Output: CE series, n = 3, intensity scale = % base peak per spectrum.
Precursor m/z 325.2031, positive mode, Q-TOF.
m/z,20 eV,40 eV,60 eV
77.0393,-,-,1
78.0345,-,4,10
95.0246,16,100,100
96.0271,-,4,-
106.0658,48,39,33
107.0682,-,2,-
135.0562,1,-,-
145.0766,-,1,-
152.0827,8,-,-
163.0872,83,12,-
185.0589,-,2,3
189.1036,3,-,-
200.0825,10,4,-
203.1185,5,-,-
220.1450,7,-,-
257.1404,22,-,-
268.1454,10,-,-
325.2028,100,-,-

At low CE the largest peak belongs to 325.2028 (C19H25N4O+); by high CE, 95.0246 (C4H3N2O+) is largest.
- Adduct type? [M+H]+
- Which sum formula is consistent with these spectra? C19H24N4O
- 2D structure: CC(c1ccccn1)N(C(=O)c1ccnn1C1CCCC1)C1CC1
